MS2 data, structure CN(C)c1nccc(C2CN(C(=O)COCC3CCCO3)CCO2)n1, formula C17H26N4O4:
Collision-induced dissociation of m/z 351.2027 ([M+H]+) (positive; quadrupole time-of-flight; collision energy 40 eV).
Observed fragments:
- 166.0982; 100
- 150.1033; 97
- 85.0657; 80
- 138.1032; 40
- 267.1460; 38
- 209.1406; 33
- 186.1132; 30
- 102.0555; 20
- 221.1407; 20
- 67.0553; 18
- 115.0760; 16
- 351.2033; 12
- 178.0984; 12
- 152.0823; 12
- 249.1354; 10
- 152.1187; 9
CCS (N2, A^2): 175.0
